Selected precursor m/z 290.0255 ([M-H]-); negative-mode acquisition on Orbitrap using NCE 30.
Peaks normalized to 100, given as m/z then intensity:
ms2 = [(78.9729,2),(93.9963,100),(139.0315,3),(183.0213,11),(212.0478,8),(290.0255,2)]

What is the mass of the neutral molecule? 291.0332. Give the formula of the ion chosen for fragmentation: C11H13ClNO4S-. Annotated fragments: 212.0478 C10H11ClNO2-, 183.0213 C9H8ClO2-, 93.9963 CH4NO2S-. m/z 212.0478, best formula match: C10H11ClNO2-. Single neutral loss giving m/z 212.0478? CH2O2S. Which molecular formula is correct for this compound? C11H14ClNO4S. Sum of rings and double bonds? 5. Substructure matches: carboxylic acid; sulfonamide; benzene ring; aryl chloride. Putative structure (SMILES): CS(=O)(=O)NCC(Cc1ccc(Cl)cc1)C(=O)O. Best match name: 2-[(4-chlorophenyl)methyl]-3-methanesulfonamidopropanoic acid.
